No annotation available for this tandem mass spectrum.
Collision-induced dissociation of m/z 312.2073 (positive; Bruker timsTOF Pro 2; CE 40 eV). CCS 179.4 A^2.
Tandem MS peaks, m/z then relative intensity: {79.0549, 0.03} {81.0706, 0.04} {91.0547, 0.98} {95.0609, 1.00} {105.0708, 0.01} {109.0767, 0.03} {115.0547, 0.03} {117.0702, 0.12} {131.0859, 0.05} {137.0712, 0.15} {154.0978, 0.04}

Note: [M+H]+ assumed; M = 312.2073 - 1.0073 = 311.2000 Da.
Against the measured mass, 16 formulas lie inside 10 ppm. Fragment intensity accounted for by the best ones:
C19H25N3O +0.8 ppm, 100%
C16H26FN3O2 -2.8 ppm, 99%
C16H29N3OS -10.0 ppm, 99%
Assigned: C19H25N3O; ppm error +0.8; rings + double bonds 9.
Formulas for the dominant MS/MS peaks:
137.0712 C7H9N2O+, loss of C12H17N
131.0859 C10H11+, loss of C9H15N3O
117.0702 C9H9+, loss of C10H17N3O
95.0609 C5H7N2+, loss of C14H19NO
91.0547 C7H7+, loss of C12H19N3O; benzyl/tropylium
Observed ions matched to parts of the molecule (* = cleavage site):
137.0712 *C(=O)CCc1cnn(C)c1
95.0609 *Cc1cnn(C)c1
91.0547 *Cc1ccccc1
The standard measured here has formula C19H25N3O and structure Cn1cc(CCC(=O)NCC2(Cc3ccccc3)CCC2)cn1.
